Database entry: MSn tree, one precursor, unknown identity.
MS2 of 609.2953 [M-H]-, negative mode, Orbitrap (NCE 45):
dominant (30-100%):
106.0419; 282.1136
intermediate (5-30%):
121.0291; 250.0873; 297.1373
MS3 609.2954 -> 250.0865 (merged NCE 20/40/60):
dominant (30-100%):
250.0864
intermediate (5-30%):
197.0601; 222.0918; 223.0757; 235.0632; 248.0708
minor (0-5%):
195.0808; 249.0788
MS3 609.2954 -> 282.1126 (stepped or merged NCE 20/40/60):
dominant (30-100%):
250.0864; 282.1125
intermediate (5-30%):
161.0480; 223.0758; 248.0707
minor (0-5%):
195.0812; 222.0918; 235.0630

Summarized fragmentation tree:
C37H41N2O6- -(C21H29NO4)-> C16H12NO2-
C37H41N2O6- -(C20H25NO3)-> C17H16NO3-
1. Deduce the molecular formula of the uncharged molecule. C37H42N2O6
2. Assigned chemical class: Benzylisoquinolines
3. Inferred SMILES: C1(Cc2ccc(O)cc2)c2cc(Oc3cc(CC4c5cc(OC)c(OC)cc5CCN4C)ccc3O)c(OC)cc2CCN1C
4. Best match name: Liensinine
5. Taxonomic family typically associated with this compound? Nelumbonaceae
